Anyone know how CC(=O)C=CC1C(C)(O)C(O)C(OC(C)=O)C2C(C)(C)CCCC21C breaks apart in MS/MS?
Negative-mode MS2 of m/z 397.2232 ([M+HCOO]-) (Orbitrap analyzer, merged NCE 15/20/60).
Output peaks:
strong (>30%): 44.998 [CHO2-] 351.215
medium (5-30%): 397.221
weak (<5%): 73.029 [C3H5O2-] 59.013 [C2H3O2-] 71.014 [C3H3O2-]
